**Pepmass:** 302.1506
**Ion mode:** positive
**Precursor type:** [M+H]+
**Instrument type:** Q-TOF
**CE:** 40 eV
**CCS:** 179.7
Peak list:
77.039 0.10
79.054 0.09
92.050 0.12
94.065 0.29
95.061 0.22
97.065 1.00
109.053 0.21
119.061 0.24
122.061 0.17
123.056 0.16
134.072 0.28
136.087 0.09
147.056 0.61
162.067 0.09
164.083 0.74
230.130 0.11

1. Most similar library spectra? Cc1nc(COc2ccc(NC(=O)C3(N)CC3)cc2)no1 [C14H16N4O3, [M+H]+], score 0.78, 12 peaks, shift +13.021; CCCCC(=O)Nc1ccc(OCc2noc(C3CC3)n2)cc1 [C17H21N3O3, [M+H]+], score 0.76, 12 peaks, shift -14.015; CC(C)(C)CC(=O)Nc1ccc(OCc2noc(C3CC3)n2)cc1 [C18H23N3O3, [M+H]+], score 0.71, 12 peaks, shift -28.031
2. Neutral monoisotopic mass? 301.1426
3. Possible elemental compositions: C16H19N3O3 (+2.3 ppm), C14H24NO4P (-3.2 ppm), C11H25FNO5P (-7.0 ppm), C11H17F2N7O (-9.8 ppm); 30 CHNOPSFCl formulas within 10 ppm
4. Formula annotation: C16H19N3O3
5. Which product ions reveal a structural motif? 77.039 = phenyl
6. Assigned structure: Cc1nc(COc2ccc(NC(=O)C3CC3(C)C)cc2)no1
